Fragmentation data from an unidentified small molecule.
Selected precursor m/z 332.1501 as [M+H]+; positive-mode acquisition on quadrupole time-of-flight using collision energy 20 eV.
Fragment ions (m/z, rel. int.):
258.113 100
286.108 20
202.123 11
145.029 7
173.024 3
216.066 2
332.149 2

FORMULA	C18H21NO5
SMILES	CCCN(C(=O)c1cc2ccccc2c(=O)o1)C(C)C(=O)OCC
